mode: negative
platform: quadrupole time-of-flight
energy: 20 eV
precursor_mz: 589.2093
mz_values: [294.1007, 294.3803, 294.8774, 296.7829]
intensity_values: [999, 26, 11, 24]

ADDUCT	[2M-H]-
FORMULA	C14H18ClN3O2
FRAGMENTS	294.1007 C14H17ClN3O2-
